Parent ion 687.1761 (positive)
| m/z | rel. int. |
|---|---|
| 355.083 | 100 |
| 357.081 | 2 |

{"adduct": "[2M+Na]+", "formula": "C17H17ClN2O3", "instrument": "Bruker timsTOF Pro 2", "collision_energy": "20 eV", "ccs": "248.7"}
